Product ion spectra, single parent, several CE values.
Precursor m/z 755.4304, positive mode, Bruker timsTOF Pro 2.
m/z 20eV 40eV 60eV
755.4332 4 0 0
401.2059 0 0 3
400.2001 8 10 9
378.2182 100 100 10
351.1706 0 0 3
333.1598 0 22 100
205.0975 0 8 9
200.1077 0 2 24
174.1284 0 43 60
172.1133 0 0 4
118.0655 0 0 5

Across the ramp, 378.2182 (C23H28N3O2+) is the base peak at the low end and 333.1598 (C21H21N2O2+) at the high end.
Ionization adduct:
[2M+H]+
For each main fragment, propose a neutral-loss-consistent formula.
378.2182 C23H28N3O2+, 333.1598 C21H21N2O2+, 200.1077 C13H14NO+, 174.1284 C12H16N+
Best-fit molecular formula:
C23H27N3O2
Proposed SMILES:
CCNC(=O)c1cccc(CNC(=O)c2cn(CC(C)C)c3ccccc23)c1
